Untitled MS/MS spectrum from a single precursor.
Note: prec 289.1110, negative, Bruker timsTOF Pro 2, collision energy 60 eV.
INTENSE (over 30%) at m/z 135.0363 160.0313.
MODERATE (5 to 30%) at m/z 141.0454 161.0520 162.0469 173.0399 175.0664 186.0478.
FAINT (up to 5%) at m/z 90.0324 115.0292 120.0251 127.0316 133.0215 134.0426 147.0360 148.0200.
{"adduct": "[M-H]-", "neutral_mass": "290.1179", "precursor_ion": "C14H14FN4O2-", "fragments": "161.0520 C9H6FN2-; 160.0313 C8H3FN3-; 141.0454 C9H5N2-", "formula": "C14H15FN4O2", "smiles": "COC(=O)N1CCC(Nc2ncnc3ccc(F)cc23)C1"}
